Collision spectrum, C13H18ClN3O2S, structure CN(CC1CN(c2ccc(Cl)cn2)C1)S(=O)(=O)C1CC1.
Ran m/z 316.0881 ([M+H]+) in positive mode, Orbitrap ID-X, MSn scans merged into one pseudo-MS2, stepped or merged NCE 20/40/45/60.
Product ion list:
51.023 3
76.018 12
96.044 2
104.049 5
111.995 8
117.057 5
118.052 7
130.005 18
131.060 23
132.068 10
141.021 30
152.026 7
153.021 33
167.037 70
168.045 5
316.088 100
